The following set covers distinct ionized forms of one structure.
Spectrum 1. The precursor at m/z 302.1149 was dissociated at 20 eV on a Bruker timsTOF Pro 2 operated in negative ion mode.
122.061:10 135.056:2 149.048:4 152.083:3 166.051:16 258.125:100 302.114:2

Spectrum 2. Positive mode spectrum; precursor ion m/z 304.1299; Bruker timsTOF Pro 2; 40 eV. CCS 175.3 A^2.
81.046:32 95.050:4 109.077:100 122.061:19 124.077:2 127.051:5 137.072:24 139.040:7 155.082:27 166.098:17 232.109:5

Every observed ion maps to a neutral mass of 303.1222 from 302.1149 as [M-H]-; 303.1226 from 304.1299 as [M+H]+.
FORMULA: C15H17N3O4
FRAGMENTS: from the [M-H]- precursor, 258.125 C14H16N3O2-, 166.051 C8H8NO3-, 149.048 C8H7NO2-, 122.061 C7H8NO-
SMILES: CCn1cc(CC(=O)N2CCc3occc3C2C(=O)O)cn1
